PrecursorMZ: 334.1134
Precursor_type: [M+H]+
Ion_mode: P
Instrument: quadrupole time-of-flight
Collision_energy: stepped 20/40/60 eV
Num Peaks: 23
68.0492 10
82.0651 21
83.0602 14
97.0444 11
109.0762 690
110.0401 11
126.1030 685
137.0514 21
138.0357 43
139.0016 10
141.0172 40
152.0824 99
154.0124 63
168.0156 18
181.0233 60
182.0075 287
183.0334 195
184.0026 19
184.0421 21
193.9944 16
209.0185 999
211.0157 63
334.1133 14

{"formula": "C15H16FN5OS", "fragments": "209.0185 C9H6FN2OS+; 154.0124 C7H5FNS+; 152.0824 C7H10N3O+; 126.1030 C6H12N3+; 109.0762 C6H9N2+", "groups": "urea, benzene ring, pyrazole, thiazole, aryl fluoride", "smiles": "Cc1cc2sc(NC(=O)NCCc3ccn(C)n3)nc2cc1F"}
